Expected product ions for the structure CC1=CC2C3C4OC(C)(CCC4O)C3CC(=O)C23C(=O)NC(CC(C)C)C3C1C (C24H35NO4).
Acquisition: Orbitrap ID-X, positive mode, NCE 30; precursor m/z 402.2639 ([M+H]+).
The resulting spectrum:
dominant (> 30 %):
138.091 [C8H12NO+]	300.197 [C19H26NO2+]	366.243 [C24H32NO2+]	384.253 [C24H34NO3+]	402.261
intermediate (5–30 %):
86.096 [C5H12N+]	166.086 [C9H12NO2+]	270.185 [C18H24NO+]	324.233 [C22H30NO+]	348.232 [C24H30NO+]
